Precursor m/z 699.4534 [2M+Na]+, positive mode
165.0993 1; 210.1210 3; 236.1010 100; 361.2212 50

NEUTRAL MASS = 338.2318
FORMULA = C17H30N4O3
FRAGMENTS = 361.2212 C17H30N4NaO3+, 236.1010 C9H15N3NaO3+
SMILES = CC(C)NC(=O)CN(C)CC(=O)NC(=O)NCCC1=CCCCC1
NAME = 2-{[2-({[2-(cyclohex-1-en-1-yl)ethyl]carbamoyl}amino)-2-oxoethyl](methyl)amino}-N-(propan-2-yl)acetamide
INSTRUMENT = Bruker timsTOF Pro 2
COLLISION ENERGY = 40 eV
CCS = 273.2
